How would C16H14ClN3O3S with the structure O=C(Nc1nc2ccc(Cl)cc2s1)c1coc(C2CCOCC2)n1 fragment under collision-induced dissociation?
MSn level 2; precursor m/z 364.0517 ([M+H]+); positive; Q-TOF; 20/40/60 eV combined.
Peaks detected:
94.0658 (12, C6H8N+), 96.0816 (5, C6H10N+), 106.0659 (7, C7H8N+), 122.0608 (9, C7H8NO+), 124.0762 (6, C7H10NO+), 134.0607 (6, C8H8NO+), 150.0555 (14, C8H8NO2+), 152.0711 (12, C8H10NO2+), 162.0556 (5, C9H8NO2+), 180.0660 (49, C9H10NO3+), 252.0003 (10, C10H7ClN3OS+), 364.0530 (100, C16H15ClN3O3S+)
